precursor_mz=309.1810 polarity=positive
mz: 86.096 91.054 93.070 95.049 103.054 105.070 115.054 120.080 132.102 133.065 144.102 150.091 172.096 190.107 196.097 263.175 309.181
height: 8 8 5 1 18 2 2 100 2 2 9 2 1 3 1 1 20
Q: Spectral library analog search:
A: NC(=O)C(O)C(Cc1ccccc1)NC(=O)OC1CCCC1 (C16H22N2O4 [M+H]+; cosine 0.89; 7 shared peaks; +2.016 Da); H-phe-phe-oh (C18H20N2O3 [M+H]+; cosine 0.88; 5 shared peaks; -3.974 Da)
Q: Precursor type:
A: [M+H]+
Q: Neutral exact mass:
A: 308.1736
Q: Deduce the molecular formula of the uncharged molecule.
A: C16H24N2O4
Q: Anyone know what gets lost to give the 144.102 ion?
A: C9H11NO2
Q: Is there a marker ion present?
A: 91.054 = benzyl/tropylium; 86.096 = leucine/isoleucine immonium
Q: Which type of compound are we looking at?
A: Hybrid peptides
Q: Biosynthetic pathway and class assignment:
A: Amino acids and Peptides / Small peptides / Dipeptides
Q: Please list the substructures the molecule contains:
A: carboxylic acid; amide; alcohol; primary amine; benzene ring
Q: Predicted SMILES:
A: CC(C)CC(NC(=O)C(O)C(N)Cc1ccccc1)C(=O)O
Q: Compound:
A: Bestatin
Q: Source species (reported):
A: Streptomyces olivoreticuli, Streptomyces abikoensis
Q: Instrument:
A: Orbitrap ID-X
Q: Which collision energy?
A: stepped or merged NCE 20/30/60
